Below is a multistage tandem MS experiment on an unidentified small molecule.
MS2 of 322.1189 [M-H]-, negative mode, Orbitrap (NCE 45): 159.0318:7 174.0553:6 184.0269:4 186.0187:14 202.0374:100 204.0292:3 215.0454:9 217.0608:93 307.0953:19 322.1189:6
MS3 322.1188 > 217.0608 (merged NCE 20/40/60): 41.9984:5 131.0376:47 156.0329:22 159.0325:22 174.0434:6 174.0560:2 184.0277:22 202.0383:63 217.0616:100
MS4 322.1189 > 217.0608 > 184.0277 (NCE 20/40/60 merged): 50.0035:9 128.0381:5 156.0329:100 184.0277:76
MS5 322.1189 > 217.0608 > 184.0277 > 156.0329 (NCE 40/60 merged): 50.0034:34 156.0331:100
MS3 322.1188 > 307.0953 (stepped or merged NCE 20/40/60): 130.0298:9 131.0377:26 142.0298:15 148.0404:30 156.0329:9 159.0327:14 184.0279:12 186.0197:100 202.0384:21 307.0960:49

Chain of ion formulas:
C18H16N3O3- -(C7H7N)-> C11H9N2O3- -(CH5O)-> C10H4N2O2- -(CO)-> C9H4N2O-
C18H16N3O3- -(CH3)-> C17H13N3O3-
Formula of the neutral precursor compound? C18H17N3O3. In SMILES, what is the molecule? c1c(OC)ccc2c(=O)c(C(=O)NCCc3ccccn3)c[nH]c12.
